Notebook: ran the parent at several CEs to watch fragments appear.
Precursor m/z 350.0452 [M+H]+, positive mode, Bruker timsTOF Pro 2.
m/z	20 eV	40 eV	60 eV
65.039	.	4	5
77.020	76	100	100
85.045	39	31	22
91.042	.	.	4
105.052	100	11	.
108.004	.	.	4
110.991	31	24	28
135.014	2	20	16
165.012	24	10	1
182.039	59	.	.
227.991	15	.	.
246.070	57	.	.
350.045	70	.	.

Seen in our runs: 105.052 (C5H7F2+) tops the low-energy scan, 77.020 (C3H3F2+) tops the high-energy scan.
Can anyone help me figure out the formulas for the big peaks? 165.012 C7H5N2OS+; 135.014 C4H6FNOS+; 105.052 C5H7F2+; 85.045 C5H6F+; 77.020 C3H3F2+. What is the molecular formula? C12H13F2N3O3S2. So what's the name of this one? 1-(2,2-difluoro-1-methylcyclopropyl)-N-{[5-(thiophen-2-yl)-1,2,4-oxadiazol-3-yl]methyl}methanesulfonamide. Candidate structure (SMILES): FC1(F)CC1(C)CS(=O)(=O)NCc1noc(-c2cccs2)n1.
